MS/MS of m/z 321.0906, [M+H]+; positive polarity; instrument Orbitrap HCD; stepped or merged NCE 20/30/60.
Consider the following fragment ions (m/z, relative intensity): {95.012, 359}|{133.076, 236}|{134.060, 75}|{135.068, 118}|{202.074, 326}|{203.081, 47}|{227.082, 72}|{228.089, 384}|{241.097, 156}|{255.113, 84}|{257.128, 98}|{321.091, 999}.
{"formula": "C15H16N2O4S", "smiles": "O=C(Nc1ccc(N2CCCCS2(=O)=O)cc1)c1ccco1"}
